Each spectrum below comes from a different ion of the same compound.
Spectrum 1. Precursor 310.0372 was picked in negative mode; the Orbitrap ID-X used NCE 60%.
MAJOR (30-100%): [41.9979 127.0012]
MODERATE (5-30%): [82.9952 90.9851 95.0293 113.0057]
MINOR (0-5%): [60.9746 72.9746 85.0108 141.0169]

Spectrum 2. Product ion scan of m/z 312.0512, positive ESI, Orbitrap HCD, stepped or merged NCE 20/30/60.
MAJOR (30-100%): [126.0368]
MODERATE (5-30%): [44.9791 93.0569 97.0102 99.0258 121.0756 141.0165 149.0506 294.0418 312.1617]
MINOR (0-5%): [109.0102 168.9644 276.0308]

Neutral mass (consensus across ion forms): 311.0445 from 310.0372 as [M-H]-; 311.0439 from 312.0512 as [M+H]+
Molecular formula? C14H14FNO2S2
Annotated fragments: from the [M-H]- precursor, 41.9979 CNO-
Structure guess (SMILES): O=C(CSc1ccc(F)cc1)NCC(O)c1ccsc1
